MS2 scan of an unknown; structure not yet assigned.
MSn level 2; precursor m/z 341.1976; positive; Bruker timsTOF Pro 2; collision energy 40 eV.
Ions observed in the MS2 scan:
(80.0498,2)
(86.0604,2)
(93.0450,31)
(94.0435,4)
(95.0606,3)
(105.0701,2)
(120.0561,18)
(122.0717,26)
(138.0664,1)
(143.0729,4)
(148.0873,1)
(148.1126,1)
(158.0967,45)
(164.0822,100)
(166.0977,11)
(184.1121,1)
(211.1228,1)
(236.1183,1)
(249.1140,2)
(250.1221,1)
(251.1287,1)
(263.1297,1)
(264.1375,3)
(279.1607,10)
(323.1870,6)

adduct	[M+H]+
formula	C19H24N4O2
groups	amide, aniline nitrogen, benzene ring, morpholine, pyrimidine
smiles	c1cc(CC)c(NC(=O)c2ccnc(N3CCOCC3)n2)cc1CC
